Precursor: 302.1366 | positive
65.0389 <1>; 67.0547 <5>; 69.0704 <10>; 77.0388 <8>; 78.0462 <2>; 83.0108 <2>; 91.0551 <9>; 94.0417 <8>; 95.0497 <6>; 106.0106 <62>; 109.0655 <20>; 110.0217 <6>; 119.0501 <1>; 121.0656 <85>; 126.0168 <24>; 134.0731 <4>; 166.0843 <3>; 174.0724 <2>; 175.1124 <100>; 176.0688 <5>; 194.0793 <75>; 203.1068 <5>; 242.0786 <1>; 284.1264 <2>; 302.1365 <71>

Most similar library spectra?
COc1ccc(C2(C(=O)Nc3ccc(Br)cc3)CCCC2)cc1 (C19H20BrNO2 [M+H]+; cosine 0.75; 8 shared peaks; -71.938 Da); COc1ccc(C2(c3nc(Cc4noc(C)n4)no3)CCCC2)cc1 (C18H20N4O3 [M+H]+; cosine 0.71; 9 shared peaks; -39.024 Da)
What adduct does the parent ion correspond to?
[M+H]+
What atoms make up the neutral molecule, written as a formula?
C15H18F3NO2
Motif-indicating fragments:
77.0388 = phenyl
Any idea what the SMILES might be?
COc1ccc(C2(C(=O)NCC(F)(F)F)CCCC2)cc1
Instrument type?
Bruker timsTOF Pro 2
CE:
20/40/60 eV combined
CCS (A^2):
163.6
